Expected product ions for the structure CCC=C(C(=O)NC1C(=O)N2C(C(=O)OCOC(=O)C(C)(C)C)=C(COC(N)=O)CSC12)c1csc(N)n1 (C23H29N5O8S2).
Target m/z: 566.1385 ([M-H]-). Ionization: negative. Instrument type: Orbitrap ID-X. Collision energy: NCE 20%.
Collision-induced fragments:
**+++ (above 30% of base peak)** 236.0491
**++ (5-30%)** 101.0603 [C5H9O2-]
**+ (below 5%)** 254.0420 280.0210 391.0532 434.0592 [C17H16N5O5S2-] 523.1329 [C22H27N4O7S2-]
